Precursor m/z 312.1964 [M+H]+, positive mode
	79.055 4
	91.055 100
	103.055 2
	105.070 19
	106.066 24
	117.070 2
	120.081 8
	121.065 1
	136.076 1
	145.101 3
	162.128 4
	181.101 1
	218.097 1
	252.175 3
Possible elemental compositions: C12H27ClFN5O (+1.0 ppm), C15H28F3NS (-1.1 ppm), C17H26FNO3 (-1.8 ppm), C20H25NO2 (+1.9 ppm), C10H26FN7OS (-4.0 ppm); 22 CHNOPSFCl formulas within 10 ppm
Identify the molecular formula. C20H25NO2
Which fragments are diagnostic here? 91.055 = benzyl/tropylium
What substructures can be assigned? amide; methoxy; benzene ring
Putative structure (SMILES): C(OC)(C(=O)NCC(c1ccccc1)C(C)C)c1ccccc1
Instrument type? Bruker timsTOF Pro 2
Which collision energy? 40 eV
Collision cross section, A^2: 258.3
